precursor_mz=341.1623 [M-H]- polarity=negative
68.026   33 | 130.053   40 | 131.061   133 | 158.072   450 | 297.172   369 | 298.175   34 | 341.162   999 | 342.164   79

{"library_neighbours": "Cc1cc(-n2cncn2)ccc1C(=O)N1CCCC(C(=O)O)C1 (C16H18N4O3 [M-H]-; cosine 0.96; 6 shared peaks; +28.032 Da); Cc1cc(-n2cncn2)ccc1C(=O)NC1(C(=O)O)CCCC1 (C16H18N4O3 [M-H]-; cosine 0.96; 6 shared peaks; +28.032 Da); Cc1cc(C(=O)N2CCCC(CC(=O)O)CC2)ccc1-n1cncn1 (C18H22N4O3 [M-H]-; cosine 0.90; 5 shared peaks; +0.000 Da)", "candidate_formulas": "C18H22N4O3 (+1.1 ppm), C11H27N4O6P (+8.1 ppm), C15H26N4O3S (-8.7 ppm); 49 CHNOPSFCl formulas within 10 ppm", "formula": "C18H22N4O3", "precursor_ion": "C18H21N4O3-", "fragments": "297.172 C17H21N4O-, 158.072 C9H8N3-, 68.026 C2H2N3-", "neutral_losses": "CO2 (carbon dioxide) to 297.172", "rdbe": "10", "smiles": "O=C(O)CCC1CCCCN1C(=O)c1ccc(-n2cncn2)cc1C", "instrument": "Bruker timsTOF Pro 2", "collision_energy": "stepped 20/40/60 eV", "ccs": "189.9"}
